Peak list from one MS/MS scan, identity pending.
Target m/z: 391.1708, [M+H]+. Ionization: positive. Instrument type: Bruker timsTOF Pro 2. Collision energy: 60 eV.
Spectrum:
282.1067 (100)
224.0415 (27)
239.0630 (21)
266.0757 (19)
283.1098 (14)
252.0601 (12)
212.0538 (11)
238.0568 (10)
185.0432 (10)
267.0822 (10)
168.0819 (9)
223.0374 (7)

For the [M+H]+ case the neutral comes to 391.1708 - 1.0073 = 390.1635 Da.
Filtering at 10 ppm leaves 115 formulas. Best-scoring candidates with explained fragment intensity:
C18H23FN6OS -0.7 ppm, 97%
C16H26N2O9 -0.8 ppm, 88%
C21H22N6S +2.2 ppm, 97%
C20H24ClFN4O +3.2 ppm, 86%
Coverage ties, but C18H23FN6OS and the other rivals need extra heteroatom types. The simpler C21H22N6S is right (+2.2 ppm; RDBE 14).
Assign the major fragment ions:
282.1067 C16H16N3S+, loss of C5H7N3
267.0822 C15H13N3S+, loss of C6H10N3
266.0757 C15H12N3S+, loss of C6H11N3
252.0601 C14H10N3S+, loss of C7H13N3
239.0630 C14H11N2S+, loss of C7H12N4
238.0568 C14H10N2S+, loss of C7H13N4
224.0415 C13H8N2S+, loss of C8H15N4
This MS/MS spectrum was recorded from Cc1ccc(-c2csc3ncnc(NCCn4cnnc4C4CC4)c23)cc1C, which has the formula C21H22N6S.
